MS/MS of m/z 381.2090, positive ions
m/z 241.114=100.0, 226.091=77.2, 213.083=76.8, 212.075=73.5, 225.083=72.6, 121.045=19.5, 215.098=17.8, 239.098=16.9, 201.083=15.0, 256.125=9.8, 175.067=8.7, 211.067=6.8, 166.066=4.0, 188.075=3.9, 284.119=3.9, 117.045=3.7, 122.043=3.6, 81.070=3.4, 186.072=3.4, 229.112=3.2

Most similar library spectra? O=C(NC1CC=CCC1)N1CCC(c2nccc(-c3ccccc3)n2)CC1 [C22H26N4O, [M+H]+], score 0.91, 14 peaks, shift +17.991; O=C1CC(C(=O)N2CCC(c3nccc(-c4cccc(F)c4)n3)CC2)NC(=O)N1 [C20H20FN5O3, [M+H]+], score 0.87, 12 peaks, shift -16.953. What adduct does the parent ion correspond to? [M+H]+. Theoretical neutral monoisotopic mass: 380.2012. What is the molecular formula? C22H25FN4O. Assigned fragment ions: 241.114 C15H14FN2+, 226.091 C14H11FN2+, 213.083 C13H10FN2+. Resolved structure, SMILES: O=C(NC1CC=CCC1)N1CCC(c2nccc(-c3ccc(F)cc3)n2)CC1. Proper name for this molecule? N-(cyclohex-3-en-1-yl)-4-[4-(4-fluorophenyl)pyrimidin-2-yl]piperidine-1-carboxamide. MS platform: Bruker timsTOF Pro 2. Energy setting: 60 eV. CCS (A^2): 195.9.
